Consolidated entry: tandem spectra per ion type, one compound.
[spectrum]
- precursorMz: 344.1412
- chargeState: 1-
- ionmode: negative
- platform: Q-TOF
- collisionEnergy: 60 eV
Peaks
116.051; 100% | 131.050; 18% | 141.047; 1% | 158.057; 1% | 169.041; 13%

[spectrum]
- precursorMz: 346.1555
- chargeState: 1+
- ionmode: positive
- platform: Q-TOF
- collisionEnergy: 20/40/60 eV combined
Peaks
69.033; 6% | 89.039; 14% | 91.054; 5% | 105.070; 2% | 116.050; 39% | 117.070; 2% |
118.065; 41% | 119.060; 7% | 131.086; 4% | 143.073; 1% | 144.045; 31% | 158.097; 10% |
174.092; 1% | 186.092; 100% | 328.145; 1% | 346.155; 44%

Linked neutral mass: 345.1485 from 344.1412 as [M-H]-, 345.1482 from 346.1555 as [M+H]+
1. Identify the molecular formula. C21H19N3O2
2. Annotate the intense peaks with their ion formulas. from the [M-H]- precursor, 169.041 C10H5N2O-, 131.050 C9H7O-, 116.051 C8H6N-
3. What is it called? 5-cyano-2-methyl-N-{2-[2-(4-methylphenyl)-1,3-oxazol-4-yl]ethyl}benzamide
4. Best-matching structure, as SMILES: Cc1ccc(-c2nc(CCNC(=O)c3cc(C#N)ccc3C)co2)cc1
